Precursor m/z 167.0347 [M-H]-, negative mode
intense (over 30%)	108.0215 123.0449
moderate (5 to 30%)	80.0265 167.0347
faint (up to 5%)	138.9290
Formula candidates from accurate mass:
C6H10F2OS (-0.4 ppm), C8H8O4 (-1.7 ppm)
Formula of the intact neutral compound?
C8H8O4
Annotate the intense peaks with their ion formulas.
123.0449 C7H7O2-; 108.0215 C6H4O2-; 80.0265 C5H4O-
Into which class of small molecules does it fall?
Benzene and substituted derivatives / Benzoic acids and derivatives
Pathway, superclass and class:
Shikimates and Phenylpropanoids > Phenolic acids (C6-C1)
Structure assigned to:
2-Hydroxy-6-methoxybenzoic acid
SMILES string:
COc1cccc(O)c1C(=O)O
Detected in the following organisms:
Securidaca longipedunculata, Leptosphaeria spegazzinii, Brickellia veronicifolia and 1 more
Instrument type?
Orbitrap ID-X, MSn scans merged into one pseudo-MS2
Collision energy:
merged NCE 15/20/40/60
